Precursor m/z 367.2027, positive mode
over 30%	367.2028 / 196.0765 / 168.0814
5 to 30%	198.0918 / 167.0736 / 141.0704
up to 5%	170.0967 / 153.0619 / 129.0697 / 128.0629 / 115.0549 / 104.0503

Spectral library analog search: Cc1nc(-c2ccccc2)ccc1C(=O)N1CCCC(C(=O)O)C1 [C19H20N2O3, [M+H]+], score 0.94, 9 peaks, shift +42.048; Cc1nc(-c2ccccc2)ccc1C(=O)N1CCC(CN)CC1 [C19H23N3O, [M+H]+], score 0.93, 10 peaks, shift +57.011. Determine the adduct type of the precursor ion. [M+H]+. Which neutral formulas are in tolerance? C22H26N2O3 (+3.0 ppm), C12H24F6N6 (-3.4 ppm), C10H26F4N8S (+4.6 ppm), C18H30F3O2P (+5.1 ppm); 49 CHNOPSFCl formulas within 10 ppm. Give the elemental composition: C22H26N2O3. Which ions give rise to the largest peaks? 198.0918 C13H12NO+; 196.0765 C13H10NO+; 168.0814 C12H10N+. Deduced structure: Cc1nc(-c2ccccc2)ccc1C(=O)N1CC(C)OC2(CCOCC2)C1. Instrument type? Bruker timsTOF Pro 2. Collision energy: 20/40/60 eV combined. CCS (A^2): 197.0.
